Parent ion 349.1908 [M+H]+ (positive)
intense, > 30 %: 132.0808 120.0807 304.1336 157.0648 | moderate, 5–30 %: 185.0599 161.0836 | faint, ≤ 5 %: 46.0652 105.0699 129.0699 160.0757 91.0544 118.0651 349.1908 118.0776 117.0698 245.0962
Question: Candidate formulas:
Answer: C14H25F5N2O2 (-0.3 ppm), C12H22F2N8O2 (+0.4 ppm), C22H24N2O2 (-0.7 ppm), C14H26ClFN6O (-1.6 ppm), C9H23F3N8O3 (-2.9 ppm); 20 CHNOPSFCl formulas within 5 ppm
Question: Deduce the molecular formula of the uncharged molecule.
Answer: C22H24N2O2
Question: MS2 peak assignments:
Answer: 304.1336 C20H18NO2+; 132.0808 C9H10N+; 120.0807 C8H10N+
Question: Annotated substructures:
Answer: amide, tertiary amine, benzene ring
Question: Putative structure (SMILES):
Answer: c12ccccc1cc(OCC(=O)NCC(c1ccccc1)N(C)C)cc2
Question: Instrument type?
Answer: Orbitrap ID-X
Question: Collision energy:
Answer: 30% (normalized)
